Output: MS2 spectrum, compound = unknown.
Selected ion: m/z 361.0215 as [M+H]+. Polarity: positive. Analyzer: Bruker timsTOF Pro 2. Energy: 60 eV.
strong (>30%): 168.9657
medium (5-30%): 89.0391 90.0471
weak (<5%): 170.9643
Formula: C13H17BrN2O3S
Smiles: C1CN(C(=O)CS(=O)(=O)Cc2ccc(Br)cc2)CC1N
